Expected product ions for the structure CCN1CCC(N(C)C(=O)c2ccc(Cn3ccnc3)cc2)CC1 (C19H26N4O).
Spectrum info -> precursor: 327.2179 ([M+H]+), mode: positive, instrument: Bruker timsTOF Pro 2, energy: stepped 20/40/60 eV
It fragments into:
Product m/z | RA | Ion
----- | ----- | -----
84.081 | 8 | C5H10N+
108.081 | 2 | C7H10N+
110.097 | 46 | C7H12N+
112.113 | 40 | C7H14N+
130.067 | 2 | C9H8N+
160.113 | 3 | C11H14N+
185.072 | 7 | C11H9N2O+
327.219 | 100 | C19H27N4O+
